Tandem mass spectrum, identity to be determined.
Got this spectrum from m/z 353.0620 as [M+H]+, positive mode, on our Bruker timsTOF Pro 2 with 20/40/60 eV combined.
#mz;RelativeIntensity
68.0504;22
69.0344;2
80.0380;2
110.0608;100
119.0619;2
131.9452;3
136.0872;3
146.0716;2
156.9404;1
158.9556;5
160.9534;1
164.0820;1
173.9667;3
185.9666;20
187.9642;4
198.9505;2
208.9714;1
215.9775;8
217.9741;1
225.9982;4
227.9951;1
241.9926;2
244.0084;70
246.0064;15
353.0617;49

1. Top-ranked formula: C14H17BrN4O2
2. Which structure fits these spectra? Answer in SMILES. Cc1noc(C)c1COC1CCN(c2ncncc2Br)C1
3. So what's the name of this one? 5-bromo-4-{3-[(3,5-dimethyl-1,2-oxazol-4-yl)methoxy]pyrrolidin-1-yl}pyrimidine
